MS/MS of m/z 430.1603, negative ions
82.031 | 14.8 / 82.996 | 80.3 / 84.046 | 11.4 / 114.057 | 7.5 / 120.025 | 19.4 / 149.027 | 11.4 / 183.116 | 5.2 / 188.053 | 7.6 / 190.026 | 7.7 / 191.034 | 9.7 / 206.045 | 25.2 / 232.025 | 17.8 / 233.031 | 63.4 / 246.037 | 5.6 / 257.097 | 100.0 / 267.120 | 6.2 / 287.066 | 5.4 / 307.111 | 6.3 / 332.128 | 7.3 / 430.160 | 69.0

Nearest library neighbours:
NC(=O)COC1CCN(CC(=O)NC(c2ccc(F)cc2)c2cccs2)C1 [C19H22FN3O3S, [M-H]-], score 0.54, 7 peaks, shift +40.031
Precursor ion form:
[M-H]-
Enter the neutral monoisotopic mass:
431.1679
Possible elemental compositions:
C22H26FN3O3S (-0.7 ppm), C23H19F2N7 (+1.3 ppm), C15H27ClN9O2P (-8.8 ppm), C14H31Cl2N7O2S (+9.0 ppm); 163 CHNOPSFCl formulas within 10 ppm
State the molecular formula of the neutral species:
C22H26FN3O3S
Count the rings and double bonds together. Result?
11
Suggested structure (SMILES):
c1csc(C(NC(=O)CN2CCN(C(=O)C3CCCO3)CC2)c2ccc(F)cc2)c1
Which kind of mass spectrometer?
Bruker timsTOF Pro 2
Collision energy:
40 eV
Collision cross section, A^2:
215.9
